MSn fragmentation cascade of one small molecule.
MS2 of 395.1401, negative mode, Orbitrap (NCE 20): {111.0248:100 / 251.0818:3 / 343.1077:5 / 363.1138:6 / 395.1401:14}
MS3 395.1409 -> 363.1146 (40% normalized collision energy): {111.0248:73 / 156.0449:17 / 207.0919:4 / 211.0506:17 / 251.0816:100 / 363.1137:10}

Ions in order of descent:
C22H20FN2O4- -(CH4O)-> C21H16FN2O3-
What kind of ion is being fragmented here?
[M-H]-
Formula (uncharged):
C22H21FN2O4
What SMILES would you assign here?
COC(=O)C1CC(Oc2ccccc2F)CN1C(=O)Cc1c[nH]c2ccccc12
